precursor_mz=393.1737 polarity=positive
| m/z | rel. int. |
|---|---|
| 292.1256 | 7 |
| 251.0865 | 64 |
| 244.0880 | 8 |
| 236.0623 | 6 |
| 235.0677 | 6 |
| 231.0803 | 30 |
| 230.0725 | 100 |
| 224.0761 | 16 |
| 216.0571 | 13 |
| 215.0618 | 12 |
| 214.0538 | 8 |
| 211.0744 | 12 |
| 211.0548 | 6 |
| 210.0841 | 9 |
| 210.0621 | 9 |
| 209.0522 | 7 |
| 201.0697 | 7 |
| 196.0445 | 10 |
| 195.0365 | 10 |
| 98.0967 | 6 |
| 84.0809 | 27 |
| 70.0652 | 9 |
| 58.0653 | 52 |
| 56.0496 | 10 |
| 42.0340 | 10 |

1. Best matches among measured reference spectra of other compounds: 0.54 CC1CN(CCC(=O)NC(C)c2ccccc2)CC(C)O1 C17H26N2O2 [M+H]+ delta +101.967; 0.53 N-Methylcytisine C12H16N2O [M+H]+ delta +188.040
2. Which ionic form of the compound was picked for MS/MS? [M+H]+
3. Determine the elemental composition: C19H22F2N4O3
4. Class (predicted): Quinoline carboxylic acids
5. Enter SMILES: CC1CN(c2c(F)c(N)c3c(=O)c(C(=O)O)cn(C4CC4)c3c2F)CC(C)N1
6. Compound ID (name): sparfloxacin
7. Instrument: Orbitrap ID-X
8. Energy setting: 60% (normalized)
